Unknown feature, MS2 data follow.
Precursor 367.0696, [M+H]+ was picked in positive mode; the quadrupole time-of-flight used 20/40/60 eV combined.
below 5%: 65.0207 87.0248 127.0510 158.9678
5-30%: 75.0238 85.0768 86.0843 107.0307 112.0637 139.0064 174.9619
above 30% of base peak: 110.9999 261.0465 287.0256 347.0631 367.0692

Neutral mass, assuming [M+H]+: 367.0696 - 1.0073 = 366.0623 Da.
Taking C14H17ClF2N2O3S from the 166 candidates at 10 ppm (+1.8 ppm error, RDBE 6).
What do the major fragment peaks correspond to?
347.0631 C14H17ClFN2O3S+, loss of hydrogen fluoride (FH)
287.0256 C11H12ClN2O3S+, loss of C3H6F2
174.9619 C6H4ClO2S+, loss of C8H14F2N2O
107.0307 C4H5F2O+, loss of C10H13ClN2O2S
86.0843 C4H10N2+, loss of C10H8ClF2O3S
85.0768 C4H9N2+, loss of C10H9ClF2O3S
75.0238 C3H4FO+, loss of C11H14ClFN2O2S
Substructures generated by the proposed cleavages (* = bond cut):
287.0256 *C(=O)N1CCN(S(=O)(=O)c2cccc(Cl)c2)CC1
174.9619 *S(=O)(=O)c1cccc(Cl)c1
107.0307 *C(=O)CC(C)(F)F
86.0843 *N1CCN(*)CC1
Answer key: 1-[4-(3-chlorobenzenesulfonyl)piperazin-1-yl]-3,3-difluorobutan-1-one (C14H17ClF2N2O3S); SMILES CC(F)(F)CC(=O)N1CCN(S(=O)(=O)c2cccc(Cl)c2)CC1
